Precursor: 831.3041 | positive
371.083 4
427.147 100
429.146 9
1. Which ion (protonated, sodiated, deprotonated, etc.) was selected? [2M+Na]+
2. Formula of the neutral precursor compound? C21H25FN2O3S
3. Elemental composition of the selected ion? C42H50F2N4NaO6S2+
4. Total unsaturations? 10
5. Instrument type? Bruker timsTOF Pro 2
6. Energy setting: 40 eV
7. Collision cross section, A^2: 288.5
